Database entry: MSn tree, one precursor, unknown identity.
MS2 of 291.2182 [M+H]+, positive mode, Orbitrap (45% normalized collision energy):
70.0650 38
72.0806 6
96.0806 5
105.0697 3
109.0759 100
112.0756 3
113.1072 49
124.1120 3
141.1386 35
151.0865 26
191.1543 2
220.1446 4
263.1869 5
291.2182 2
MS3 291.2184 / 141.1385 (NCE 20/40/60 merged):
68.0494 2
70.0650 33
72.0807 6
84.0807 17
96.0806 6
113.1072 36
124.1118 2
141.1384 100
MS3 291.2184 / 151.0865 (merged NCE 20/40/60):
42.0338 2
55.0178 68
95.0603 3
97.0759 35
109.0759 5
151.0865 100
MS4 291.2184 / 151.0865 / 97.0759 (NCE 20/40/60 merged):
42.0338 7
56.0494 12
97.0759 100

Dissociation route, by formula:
C16H27N4O+, minus C8H10N2O gives C8H17N2+
C16H27N4O+, minus C8H16N2 gives C8H11N2O+, minus C3H2O gives C5H9N2+
formula	C16H26N4O
smiles	Cc1[nH]nc(C)c1CCC(=O)N1CCC(N2CCCC2)C1
